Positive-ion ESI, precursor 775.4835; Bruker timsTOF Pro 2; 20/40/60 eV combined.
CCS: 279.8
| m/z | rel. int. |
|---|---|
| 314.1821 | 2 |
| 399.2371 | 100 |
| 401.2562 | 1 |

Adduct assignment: [2M+Na]+
What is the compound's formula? C20H32N4O3
What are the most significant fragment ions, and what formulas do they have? 399.2371 C20H32N4NaO3+
